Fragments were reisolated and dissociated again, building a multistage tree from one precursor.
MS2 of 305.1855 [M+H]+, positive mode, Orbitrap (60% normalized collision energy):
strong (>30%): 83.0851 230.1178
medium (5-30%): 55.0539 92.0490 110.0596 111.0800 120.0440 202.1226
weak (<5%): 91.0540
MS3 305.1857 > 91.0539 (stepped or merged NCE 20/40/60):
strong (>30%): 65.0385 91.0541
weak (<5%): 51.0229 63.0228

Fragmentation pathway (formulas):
C17H25N2O3+ -(C10H18N2O3)-> C7H7+
- Which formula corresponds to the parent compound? C17H24N2O3
- What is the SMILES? COCCNC(=O)c1cccc(NC(=O)C2CCCCC2)c1
- Title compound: 3-[(cyclohexylcarbonyl)amino]-N-(2-methoxyethyl)benzamide
